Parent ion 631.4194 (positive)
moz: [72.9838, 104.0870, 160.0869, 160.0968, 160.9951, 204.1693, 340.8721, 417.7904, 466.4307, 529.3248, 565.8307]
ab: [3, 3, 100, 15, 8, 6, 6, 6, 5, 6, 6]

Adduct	[2M+H]+
Neutral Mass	315.2059
Formula	C17H25N5O
Groups	secondary amine, tertiary amine, pyridine, morpholine, pyrazole
Smiles	Cc1nn(C)c2ncc(CNCC3CN(C4CC4)CCO3)cc12
Instrument	Bruker timsTOF Pro 2
Collision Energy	60 eV
Ccs	257.3
